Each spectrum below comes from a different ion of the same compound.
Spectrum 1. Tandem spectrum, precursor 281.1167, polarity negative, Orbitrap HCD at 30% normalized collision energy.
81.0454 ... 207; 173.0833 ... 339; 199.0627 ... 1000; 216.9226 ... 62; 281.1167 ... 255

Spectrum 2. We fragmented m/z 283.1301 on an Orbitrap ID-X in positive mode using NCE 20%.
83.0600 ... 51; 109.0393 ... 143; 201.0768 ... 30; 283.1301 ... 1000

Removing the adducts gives 282.1240 from 281.1167 as [M-H]-, 282.1228 from 283.1301 as [M+H]+.
- Formula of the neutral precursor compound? C14H14N6O
- For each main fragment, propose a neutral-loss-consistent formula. from the [M-H]- precursor, 199.0627 C10H7N4O-, 173.0833 C9H9N4-, 81.0454 C4H5N2-
- Known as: 1-methyl-N-[3-(5-methyl-1H-1,2,4-triazol-3-yl)phenyl]-1H-pyrazole-4-carboxamide
- Best-matching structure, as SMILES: Cc1nc(-c2cccc(NC(=O)c3cnn(C)c3)c2)n[nH]1
